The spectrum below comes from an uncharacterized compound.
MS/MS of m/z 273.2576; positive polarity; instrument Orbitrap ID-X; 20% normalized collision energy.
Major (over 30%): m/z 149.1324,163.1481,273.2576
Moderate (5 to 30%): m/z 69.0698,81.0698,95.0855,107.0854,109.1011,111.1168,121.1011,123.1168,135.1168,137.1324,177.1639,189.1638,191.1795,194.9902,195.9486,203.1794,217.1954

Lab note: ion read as [M+H-2H2O]+, so M = 273.2576 + 35.0139 = 308.2715 Da.
2 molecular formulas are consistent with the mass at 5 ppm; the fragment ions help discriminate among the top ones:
C20H36O2 -0.3 ppm, 95%
The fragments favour C20H36O2 (-0.3 ppm; RDBE 3).
What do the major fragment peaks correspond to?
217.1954 C16H25+, loss of C4H8
191.1795 C14H23+, loss of C6H10
177.1639 C13H21+, loss of C7H12
163.1481 C12H19+, loss of C8H14
149.1324 C11H17+, loss of C9H16
137.1324 C10H17+, loss of C10H16
135.1168 C10H15+, loss of C10H18
123.1168 C9H15+, loss of C11H18
109.1011 C8H13+, loss of C12H20
Answer: Sclareol; C20H36O2; C=CC(C)(O)CCC1C(C)(O)CCC2C(C)(C)CCCC21C
What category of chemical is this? Diterpenoids
